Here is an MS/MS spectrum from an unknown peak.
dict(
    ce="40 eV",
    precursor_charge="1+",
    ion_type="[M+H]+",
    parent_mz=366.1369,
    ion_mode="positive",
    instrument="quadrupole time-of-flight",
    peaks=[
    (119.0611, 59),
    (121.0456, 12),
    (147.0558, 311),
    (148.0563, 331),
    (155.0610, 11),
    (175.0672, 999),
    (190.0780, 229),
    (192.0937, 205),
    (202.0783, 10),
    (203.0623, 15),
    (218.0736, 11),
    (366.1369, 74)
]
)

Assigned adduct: [M+H]+. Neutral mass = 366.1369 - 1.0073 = 365.1296 Da.
We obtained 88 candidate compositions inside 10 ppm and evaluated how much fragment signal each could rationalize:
C16H17F2N5O3 -0.9 ppm, 100%
C10H18F2N9O2P +1.9 ppm, 100%
C19H16FN5O2 +2.2 ppm, 100%
The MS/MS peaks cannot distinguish C19H16FN5O2 from C16H17F2N5O3. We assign C19H16FN5O2 (+2.2 ppm error, RDBE 14).
Which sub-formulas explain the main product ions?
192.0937 C10H11FN3+, loss of C9H6N2O2
190.0780 C10H9FN3+, loss of C9H8N2O2
175.0672 C10H8FN2+, loss of C9H9N3O2
148.0563 C9H7FN+, loss of C10H10N4O2
147.0558 C8H7N2O+, loss of C11H10FN3O
Fragment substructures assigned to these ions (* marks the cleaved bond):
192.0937 *NCc1ccc(-n2ccnc2)c(F)c1
190.0780 *NCc1ccc(-n2ccnc2)c(F)c1
175.0672 *Cc1ccc(-n2ccnc2)c(F)c1
147.0558 *Cn1c(=O)[nH]c2ccccc21
Record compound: N-{[3-fluoro-4-(1H-imidazol-1-yl)phenyl]methyl}-2-(2-oxo-2,3-dihydro-1H-1,3-benzodiazol-1-yl)acetamide [C19H16FN5O2] O=C(Cn1c(=O)[nH]c2ccccc21)NCc1ccc(-n2ccnc2)c(F)c1
